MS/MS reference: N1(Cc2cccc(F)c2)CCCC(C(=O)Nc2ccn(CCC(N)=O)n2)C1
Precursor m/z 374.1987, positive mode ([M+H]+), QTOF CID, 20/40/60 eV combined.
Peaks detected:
M/Z	intensity
109.0452	100
374.1992	90
192.1191	44
220.1139	38
152.0876	9
83.0292	4
138.0671	4
357.1730	3
84.0556	2
96.0557	2
